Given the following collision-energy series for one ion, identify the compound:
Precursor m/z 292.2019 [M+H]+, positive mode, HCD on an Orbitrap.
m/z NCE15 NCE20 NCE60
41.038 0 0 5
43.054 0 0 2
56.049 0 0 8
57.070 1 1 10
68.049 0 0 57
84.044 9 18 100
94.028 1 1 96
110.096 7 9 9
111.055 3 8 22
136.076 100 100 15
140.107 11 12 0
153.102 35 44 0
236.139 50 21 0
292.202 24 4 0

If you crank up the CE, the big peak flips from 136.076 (C8H10NO+) to 84.044 (C4H6NO+).
Q: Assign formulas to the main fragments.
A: 236.139 C12H18N3O2+; 153.102 C8H13N2O+; 140.107 C8H14NO+; 136.076 C8H10NO+; 111.055 C5H7N2O+; 94.028 C5H4NO+; 84.044 C4H6NO+; 68.049 C4H6N+
Q: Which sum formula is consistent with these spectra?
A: C16H25N3O2
Q: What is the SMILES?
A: CC(C)n1cccc1C(=O)NC1CC(=O)N(C(C)(C)C)C1
